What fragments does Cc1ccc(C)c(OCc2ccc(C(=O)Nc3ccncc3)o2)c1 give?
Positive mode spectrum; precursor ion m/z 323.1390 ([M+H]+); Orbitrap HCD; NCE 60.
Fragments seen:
m/z (Th) | Abundance | annotation
96.0441 | 100 | C5H6NO+
202.0736 | 17 | C11H10N2O2+
108.0204 | 16 | C6H4O2+
121.0394 | 14 | C6H5N2O+
173.0709 | 9 | C10H9N2O+
94.0523 | 8 | C5H6N2+
80.0254 | 8 | C5H4O+
52.0306 | 7 | C4H4+
145.0758 | 5 | C9H9N2+
201.0657 | 4 | C11H9N2O2+
119.0727 | 3 | 
107.0363 | 3 | C6H5NO+
